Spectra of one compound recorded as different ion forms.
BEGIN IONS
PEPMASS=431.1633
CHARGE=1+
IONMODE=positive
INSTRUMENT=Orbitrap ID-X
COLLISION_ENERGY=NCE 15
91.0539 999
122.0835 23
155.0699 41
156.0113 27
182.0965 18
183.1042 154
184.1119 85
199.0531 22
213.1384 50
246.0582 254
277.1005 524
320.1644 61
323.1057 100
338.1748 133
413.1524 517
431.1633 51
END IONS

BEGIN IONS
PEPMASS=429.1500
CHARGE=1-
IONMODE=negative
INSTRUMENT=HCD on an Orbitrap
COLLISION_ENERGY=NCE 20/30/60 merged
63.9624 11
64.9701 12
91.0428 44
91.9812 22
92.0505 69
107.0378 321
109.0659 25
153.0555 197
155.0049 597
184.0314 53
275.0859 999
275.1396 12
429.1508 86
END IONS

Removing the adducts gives 430.1560 from 431.1633 as [M+H]+, 430.1573 from 429.1500 as [M-H]-.
FORMULA: C22H26N2O5S
FRAGMENTS: from the [M+H]+ precursor, 413.1524 C22H25N2O4S+; 323.1057 C15H19N2O4S+; 277.1005 C14H17N2O2S+; 246.0582 C13H12NO2S+; 91.0539 C7H7+
SMILES: CN(Cc1ccccc1)S(=O)(=O)c1ccc(NC(=O)C2CCCCC2C(=O)O)cc1
